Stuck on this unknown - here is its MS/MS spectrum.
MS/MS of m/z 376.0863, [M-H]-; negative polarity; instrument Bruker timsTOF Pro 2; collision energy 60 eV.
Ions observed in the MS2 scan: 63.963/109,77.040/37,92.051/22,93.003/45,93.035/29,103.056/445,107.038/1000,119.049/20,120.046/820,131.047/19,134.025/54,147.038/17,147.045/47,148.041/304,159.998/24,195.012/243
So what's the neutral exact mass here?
377.0933
PRECURSOR_FORMULA:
C18H18NO6S-
Major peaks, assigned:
148.041 C8H6NO2-; 120.046 C7H6NO-; 107.038 C6H5NO-
Annotate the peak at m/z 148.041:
C8H6NO2-
Neutral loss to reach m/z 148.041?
C10H12O4S
Predicted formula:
C18H19NO6S
Total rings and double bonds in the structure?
10
Substructures:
ester, amide, sulfone, methoxy, benzene ring
Structural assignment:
CCS(=O)(=O)c1ccccc1C(=O)Nc1cccc(OCC(=O)OC)c1
